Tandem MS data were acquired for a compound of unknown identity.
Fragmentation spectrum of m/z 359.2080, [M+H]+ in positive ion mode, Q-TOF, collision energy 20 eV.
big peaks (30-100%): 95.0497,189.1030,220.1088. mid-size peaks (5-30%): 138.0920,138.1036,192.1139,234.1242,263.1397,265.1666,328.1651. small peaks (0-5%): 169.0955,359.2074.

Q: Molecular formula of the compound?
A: C19H26N4O3
Q: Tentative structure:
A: CCN(Cc1occc1C)C(=O)C1CC(=O)N(C)C1c1cnn(C)c1C
